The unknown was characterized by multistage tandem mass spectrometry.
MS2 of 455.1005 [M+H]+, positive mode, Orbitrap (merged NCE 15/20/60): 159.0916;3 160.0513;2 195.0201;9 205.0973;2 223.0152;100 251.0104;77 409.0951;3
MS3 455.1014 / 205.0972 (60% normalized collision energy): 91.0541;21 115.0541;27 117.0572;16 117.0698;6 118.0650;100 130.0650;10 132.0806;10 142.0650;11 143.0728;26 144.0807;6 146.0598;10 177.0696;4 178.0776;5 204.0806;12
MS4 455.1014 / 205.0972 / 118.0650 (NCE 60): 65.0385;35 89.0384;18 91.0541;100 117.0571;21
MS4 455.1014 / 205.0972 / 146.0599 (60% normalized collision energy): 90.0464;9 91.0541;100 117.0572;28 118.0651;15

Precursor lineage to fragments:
C23H20ClN2O6+, minus C12H7ClO4 gives C11H13N2O2+, minus C3H5NO2 gives C8H8N+
C23H20ClN2O6+, minus C12H7ClO4 gives C11H13N2O2+, minus C2H5NO gives C9H8NO+
formula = C23H19ClN2O6
class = Organic acids and derivatives / Carboxylic acids and derivatives
smiles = Cc1c(CC(=O)NC(Cc2c[nH]c3ccccc23)C(=O)O)c(=O)oc2cc(O)c(Cl)cc12
